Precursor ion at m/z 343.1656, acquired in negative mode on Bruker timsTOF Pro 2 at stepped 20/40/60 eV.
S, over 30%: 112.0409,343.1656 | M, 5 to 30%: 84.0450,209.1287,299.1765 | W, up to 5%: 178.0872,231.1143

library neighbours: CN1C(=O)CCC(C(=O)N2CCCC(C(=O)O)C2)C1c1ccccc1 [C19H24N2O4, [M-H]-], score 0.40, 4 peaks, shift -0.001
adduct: [M-H]-
formula: C19H24N2O4
precursor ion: C19H23N2O4-
neutral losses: CO2 (carbon dioxide) to 299.1765
groups: carboxylic acid; amide; lactam; benzene ring
smiles: CN(Cc1ccc(C(=O)O)cc1)C(=O)C1CC(=O)N(C2CCCC2)C1
name: 4-{[1-(1-cyclopentyl-5-oxopyrrolidin-3-yl)-N-methylformamido]methyl}benzoic acid
